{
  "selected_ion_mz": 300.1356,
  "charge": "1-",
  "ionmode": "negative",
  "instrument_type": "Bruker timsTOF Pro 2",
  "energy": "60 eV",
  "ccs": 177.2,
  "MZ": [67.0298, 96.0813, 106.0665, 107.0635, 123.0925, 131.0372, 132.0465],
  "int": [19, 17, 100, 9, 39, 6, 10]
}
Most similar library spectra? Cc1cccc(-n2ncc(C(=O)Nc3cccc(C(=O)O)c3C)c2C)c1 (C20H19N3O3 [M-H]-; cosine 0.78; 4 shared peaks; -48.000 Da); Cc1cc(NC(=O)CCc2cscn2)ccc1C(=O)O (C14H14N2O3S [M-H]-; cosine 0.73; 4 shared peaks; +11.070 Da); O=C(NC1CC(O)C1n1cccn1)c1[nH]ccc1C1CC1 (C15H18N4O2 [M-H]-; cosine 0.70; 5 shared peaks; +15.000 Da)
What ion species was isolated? [M-H]-
Candidate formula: C16H19N3O3
SMILES: CC(C)Cn1cc(C(=O)Nc2ccccc2CC(=O)O)cn1
